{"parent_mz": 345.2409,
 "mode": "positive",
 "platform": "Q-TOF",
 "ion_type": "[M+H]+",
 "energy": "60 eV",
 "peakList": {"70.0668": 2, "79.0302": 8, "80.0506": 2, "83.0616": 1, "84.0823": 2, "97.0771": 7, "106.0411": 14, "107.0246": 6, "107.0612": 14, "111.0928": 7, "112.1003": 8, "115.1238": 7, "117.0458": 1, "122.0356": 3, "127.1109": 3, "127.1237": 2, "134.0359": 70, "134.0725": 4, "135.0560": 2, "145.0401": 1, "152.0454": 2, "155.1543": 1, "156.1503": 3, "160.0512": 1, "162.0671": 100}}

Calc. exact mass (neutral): 344.2325
Formula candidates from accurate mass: C18H28N6O (+3.4 ppm), C18H36N2S2 (+4.7 ppm), C23H30F2 (+6.0 ppm); 17 CHNOPSFCl formulas within 10 ppm
Write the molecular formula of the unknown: C18H28N6O
Key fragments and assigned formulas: 162.0671 C8H8N3O+; 134.0359 C6H4N3O+; 112.1003 C6H12N2+; 107.0612 C6H7N2+; 106.0411 C5H4N3+
rdbe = 8
Functional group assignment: tertiary amine; urea; piperazine; pyrrolidine; pyrimidine
Compound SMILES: CCN1CCN(C2CCN(C(=O)Nc3cnc(C4CC4)nc3)C2)CC1
